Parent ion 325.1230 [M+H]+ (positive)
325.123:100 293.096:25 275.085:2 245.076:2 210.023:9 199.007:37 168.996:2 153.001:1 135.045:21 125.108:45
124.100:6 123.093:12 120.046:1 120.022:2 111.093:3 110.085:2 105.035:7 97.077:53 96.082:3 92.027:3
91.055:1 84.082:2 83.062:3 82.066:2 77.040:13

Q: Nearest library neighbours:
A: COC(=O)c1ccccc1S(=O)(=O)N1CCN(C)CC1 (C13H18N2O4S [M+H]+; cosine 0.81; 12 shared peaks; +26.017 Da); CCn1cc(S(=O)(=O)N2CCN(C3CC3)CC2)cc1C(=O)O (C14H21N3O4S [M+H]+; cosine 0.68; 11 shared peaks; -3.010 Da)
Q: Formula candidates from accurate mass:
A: C15H18ClFN4O (+1.3 ppm), C15H20N2O4S (+4.2 ppm), C17H18F2O4 (-4.9 ppm), C8H20F3N4O4P (-5.3 ppm), C12H21F5O2S (-7.8 ppm); 58 CHNOPSFCl formulas within 10 ppm
Q: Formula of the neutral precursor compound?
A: C15H20N2O4S
Q: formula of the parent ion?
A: C15H21N2O4S+
Q: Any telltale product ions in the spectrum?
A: 105.035 = benzoyl, 77.040 = phenyl
Q: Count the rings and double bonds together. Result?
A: 7
Q: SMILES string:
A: COC(=O)c1ccccc1S(=O)(=O)N1CCN(C2CC2)CC1
Q: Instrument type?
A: Bruker timsTOF Pro 2
Q: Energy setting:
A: stepped 20/40/60 eV
